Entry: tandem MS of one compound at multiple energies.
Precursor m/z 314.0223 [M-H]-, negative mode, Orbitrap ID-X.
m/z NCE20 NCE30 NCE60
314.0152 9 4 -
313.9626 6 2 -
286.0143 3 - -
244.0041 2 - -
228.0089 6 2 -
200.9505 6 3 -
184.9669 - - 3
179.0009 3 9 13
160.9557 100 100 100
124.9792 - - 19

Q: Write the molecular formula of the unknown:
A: C11H11Cl2N5O2
Q: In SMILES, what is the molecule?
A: CCn1nnc(NC(=O)COc2ccc(Cl)cc2Cl)n1
